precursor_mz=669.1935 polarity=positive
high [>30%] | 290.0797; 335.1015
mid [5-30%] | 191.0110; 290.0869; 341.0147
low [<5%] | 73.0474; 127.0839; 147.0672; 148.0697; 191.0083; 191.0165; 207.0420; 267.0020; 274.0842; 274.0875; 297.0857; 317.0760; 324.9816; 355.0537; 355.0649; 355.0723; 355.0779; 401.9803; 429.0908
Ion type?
[2M+H]+
Write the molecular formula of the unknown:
C14H14F4N2O3
DBE:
7
State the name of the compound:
1-[3-fluoro-5-(trifluoromethyl)benzoyl]-3-hydroxypiperidine-3-carboxamide
Structure, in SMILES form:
C1N(C(=O)c2cc(F)cc(C(F)(F)F)c2)CCCC1(O)C(N)=O
Which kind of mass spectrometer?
Bruker timsTOF Pro 2
Collision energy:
stepped 20/40/60 eV
